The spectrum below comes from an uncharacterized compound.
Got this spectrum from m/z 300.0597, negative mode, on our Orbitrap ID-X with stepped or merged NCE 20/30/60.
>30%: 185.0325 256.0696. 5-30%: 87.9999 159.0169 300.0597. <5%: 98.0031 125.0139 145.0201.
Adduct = [M-H]-
Formula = C12H10F3N3O3
Rdbe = 8
Groups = carboxylic acid, amide, pyridine, imidazole, trifluoromethyl
Smiles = CC(NC(=O)c1ccn2cc(C(F)(F)F)nc2c1)C(=O)O
